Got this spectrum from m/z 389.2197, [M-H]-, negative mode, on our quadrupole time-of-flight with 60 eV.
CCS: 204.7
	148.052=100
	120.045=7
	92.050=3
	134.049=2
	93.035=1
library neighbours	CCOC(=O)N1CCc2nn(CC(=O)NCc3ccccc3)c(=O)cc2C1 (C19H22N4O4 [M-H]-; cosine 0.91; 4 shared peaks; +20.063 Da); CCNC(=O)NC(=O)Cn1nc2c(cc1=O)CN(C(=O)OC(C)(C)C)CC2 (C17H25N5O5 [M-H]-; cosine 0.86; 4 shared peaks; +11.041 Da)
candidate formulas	C20H30N4O4 (+0.7 ppm), C15H30F4N4O3 (+4.0 ppm), C20H33ClF2N2O (+5.2 ppm); 47 CHNOPSFCl formulas within 10 ppm
formula	C20H30N4O4
precursor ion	C20H29N4O4-
fragments	148.052 C7H6N3O-; 120.045 C7H6NO-
smiles	CCOC(=O)N1CCc2nn(CC(=O)NC3CCCCCCC3)c(=O)cc2C1
